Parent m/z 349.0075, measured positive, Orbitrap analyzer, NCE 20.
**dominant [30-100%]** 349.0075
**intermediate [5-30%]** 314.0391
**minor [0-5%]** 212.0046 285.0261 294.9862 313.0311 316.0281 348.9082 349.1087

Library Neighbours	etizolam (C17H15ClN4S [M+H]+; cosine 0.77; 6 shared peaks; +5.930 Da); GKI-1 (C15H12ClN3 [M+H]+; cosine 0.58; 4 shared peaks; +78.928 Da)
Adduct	[M+H]+
Formula	C15H10Cl2N4S
Smiles	Cc1nnc2n1-c1sc(Cl)cc1C(c1ccccc1Cl)=NC2
